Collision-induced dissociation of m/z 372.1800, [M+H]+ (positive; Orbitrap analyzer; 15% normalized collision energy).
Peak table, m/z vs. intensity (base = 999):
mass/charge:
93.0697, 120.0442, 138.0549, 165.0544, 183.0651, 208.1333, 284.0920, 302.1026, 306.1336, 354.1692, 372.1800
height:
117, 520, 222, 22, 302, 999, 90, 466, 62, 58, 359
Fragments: 302.1026 C16H16NO5+, 208.1333 C12H18NO2+, 138.0549 C7H8NO2+, 120.0442 C7H6NO+, 93.0697 C7H9+
Formula: C21H25NO5
Rdbe: 10
Groups: ester, lactone, amide, benzene ring
Smiles: CCCCCOC(=O)c1ccc(NC(=O)C2C3CC4OC(=O)C2C4C3)cc1
